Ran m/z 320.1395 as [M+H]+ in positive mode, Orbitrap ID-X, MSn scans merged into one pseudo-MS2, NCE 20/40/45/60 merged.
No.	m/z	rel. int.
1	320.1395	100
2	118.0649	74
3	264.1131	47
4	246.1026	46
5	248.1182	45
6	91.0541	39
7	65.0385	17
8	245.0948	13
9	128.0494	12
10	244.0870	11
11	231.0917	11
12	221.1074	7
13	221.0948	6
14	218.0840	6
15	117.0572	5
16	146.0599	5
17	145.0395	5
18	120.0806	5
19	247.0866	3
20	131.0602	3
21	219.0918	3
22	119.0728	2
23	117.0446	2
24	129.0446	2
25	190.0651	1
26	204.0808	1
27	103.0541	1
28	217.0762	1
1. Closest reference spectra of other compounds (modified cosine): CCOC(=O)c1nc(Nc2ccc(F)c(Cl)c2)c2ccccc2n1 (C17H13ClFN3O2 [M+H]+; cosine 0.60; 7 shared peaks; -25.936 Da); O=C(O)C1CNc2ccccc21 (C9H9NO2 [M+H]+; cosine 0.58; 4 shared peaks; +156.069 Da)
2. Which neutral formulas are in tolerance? C11H19ClFN7O (-0.4 ppm), C19H17N3O2 (+0.5 ppm), C16H18FN3O3 (-3.1 ppm), C9H23F2N5OS2 (+3.2 ppm), C10H23ClFN3O5 (+3.8 ppm); 21 CHNOPSFCl formulas within 5 ppm
3. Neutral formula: C19H17N3O2
4. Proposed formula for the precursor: C19H18N3O2+
5. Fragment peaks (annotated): 264.1131 C16H14N3O+; 248.1182 C16H14N3+; 246.1026 C16H12N3+; 118.0649 C8H8N+; 91.0541 C7H7+
6. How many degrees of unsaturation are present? 13
7. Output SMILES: c12ccccc1nc(C(=O)OCC)nc2N1CCc2ccccc21
8. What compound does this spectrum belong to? ethyl 4-(2,3-dihydro-1H-indol-1-yl)quinazoline-2-carboxylate
